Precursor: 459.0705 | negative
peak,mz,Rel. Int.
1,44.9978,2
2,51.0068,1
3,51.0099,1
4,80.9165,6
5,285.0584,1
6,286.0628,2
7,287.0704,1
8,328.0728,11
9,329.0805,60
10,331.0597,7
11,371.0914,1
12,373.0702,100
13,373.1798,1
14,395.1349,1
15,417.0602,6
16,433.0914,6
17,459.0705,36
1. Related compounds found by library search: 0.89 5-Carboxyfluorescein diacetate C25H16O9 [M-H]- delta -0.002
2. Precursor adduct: [M-H]-
3. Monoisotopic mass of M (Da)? 460.0794
4. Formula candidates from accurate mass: C13H18FN10O2PS2 (+0.1 ppm), C20H25ClO6S2 (-0.7 ppm), C12H20ClF2N8O3PS (+1.0 ppm), C25H16O9 (-3.6 ppm), C19H15ClF2N8S (-4.2 ppm); 214 CHNOPSFCl formulas within 5 ppm
5. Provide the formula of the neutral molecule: C25H16O9
6. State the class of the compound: Benzopyrans / 1-benzopyrans
7. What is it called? 6-Carboxyfluorescein diacetate
8. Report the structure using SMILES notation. CC(=O)Oc1ccc2c(c1)Oc1cc(OC(C)=O)ccc1C21OC(=O)c2ccc(C(=O)O)cc21
9. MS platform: Orbitrap ID-X
10. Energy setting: NCE 20
